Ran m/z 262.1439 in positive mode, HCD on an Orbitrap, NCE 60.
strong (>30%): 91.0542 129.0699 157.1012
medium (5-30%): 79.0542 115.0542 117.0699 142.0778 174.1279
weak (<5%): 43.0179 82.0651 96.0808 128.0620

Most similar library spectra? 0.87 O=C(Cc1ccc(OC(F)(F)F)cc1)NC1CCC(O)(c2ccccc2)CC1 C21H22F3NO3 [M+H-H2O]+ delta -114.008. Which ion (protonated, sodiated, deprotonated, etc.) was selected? [M+H]+. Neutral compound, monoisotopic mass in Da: 261.1365. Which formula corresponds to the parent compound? C15H19NO3. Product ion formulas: 174.1279 C12H16N+, 157.1012 C12H13+, 142.0778 C11H10+, 129.0699 C10H9+, 117.0699 C9H9+, 115.0542 C9H7+, 91.0542 C7H7+, 79.0542 C6H7+. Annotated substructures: carboxylic acid, amide, benzene ring. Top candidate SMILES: CC(=O)NC1(C(=O)O)CCC(c2ccccc2)CC1. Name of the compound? 1-acetamido-4-phenylcyclohexane-1-carboxylic acid.
